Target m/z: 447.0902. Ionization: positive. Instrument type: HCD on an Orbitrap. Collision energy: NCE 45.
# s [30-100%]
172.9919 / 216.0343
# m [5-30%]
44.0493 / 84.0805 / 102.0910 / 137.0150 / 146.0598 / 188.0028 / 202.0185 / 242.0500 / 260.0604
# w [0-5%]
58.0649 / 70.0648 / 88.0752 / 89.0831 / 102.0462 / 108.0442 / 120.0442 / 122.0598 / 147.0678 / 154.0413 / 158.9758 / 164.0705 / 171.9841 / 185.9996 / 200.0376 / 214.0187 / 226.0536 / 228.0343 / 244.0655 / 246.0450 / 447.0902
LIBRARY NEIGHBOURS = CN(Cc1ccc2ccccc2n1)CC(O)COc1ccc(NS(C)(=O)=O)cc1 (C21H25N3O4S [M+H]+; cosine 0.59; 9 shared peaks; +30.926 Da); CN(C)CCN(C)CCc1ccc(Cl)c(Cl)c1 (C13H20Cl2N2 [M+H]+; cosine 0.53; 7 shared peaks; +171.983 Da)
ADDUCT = [M+H]+
CANDIDATE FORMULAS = C23H18ClF3N2S (-0.5 ppm), C20H21F3O4S2 (-0.9 ppm), C19H24Cl2N2O4S (-1.0 ppm); 187 CHNOPSFCl formulas within 5 ppm
FORMULA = C19H24Cl2N2O4S
PRECURSOR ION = C19H25Cl2N2O4S+
FRAGMENTS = 242.0500 C12H14Cl2N+; 216.0343 C10H12Cl2N+; 202.0185 C9H10Cl2N+; 188.0028 C8H8Cl2N+; 172.9919 C8H7Cl2+; 137.0150 C8H6Cl+; 102.0910 C5H12NO+; 44.0493 C2H6N+
RDBE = 8
GROUPS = alcohol; tertiary amine; aniline nitrogen; sulfonamide; benzene ring; aryl chloride
NAME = N-(4-{3-[2-(3,4-Dichlorophenyl)ethyl](methyl)amino]-2-hydroxypropoxy}phenyl)methanesulfonamide
SMILES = CN(CCc1ccc(Cl)c(Cl)c1)CC(O)COc1ccc(NS(C)(=O)=O)cc1
